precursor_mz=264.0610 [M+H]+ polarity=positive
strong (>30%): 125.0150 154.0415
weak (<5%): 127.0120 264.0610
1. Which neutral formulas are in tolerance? C8H13ClF3NO3 (+0.4 ppm), C14H14ClNS (+0.7 ppm), C7H13F3NO4P (+1.1 ppm), C7H5F4N7 (-2.0 ppm), C11H15ClFNOS (-3.7 ppm); 12 CHNOPSFCl formulas within 5 ppm
2. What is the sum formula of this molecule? C14H14ClNS
3. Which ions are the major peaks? 154.0415 C8H9ClN+, 125.0150 C7H6Cl+
4. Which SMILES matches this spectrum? Clc1ccccc1CN1CCc2sccc2C1
5. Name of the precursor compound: ticlopidine
6. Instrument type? Orbitrap ID-X
7. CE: NCE 30
